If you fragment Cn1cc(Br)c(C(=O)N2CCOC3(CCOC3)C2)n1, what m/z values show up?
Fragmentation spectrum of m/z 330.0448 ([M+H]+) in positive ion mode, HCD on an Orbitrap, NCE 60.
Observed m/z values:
m/z=186.9500; I=100.0; id=C5H4BrN2O+
m/z=204.9606; I=84.8
m/z=83.0488; I=77.5; id=C5H7O+
m/z=55.0540; I=38.7; id=C4H7+
m/z=80.0365; I=19.8; id=C4H4N2+
m/z=185.9660; I=8.8; id=C5H5BrN3+
m/z=131.9441; I=4.5
m/z=120.0804; I=3.8
m/z=82.0648; I=3.6; id=C5H8N+
m/z=56.0493; I=2.8; id=C3H6N+
